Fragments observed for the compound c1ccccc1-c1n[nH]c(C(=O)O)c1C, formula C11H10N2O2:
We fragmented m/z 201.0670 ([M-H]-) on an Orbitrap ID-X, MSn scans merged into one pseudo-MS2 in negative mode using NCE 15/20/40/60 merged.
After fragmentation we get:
High (above 30% of base peak): m/z 157.077
Mid (5-30%): m/z 52.019	54.035	201.066
Low (below 5%): m/z 41.014
